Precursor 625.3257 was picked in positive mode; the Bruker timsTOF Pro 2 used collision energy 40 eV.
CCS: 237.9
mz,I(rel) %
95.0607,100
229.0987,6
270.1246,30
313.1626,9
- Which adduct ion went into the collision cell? [2M+H]+
- Which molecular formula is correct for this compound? C17H20N4O2
- For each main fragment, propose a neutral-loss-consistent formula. 270.1246 C15H16N3O2+, 229.0987 C13H13N2O2+, 95.0607 C5H7N2+
- Translate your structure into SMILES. CN1CC(C(=O)N(C)Cc2cnn(C)c2)c2ccccc2C1=O
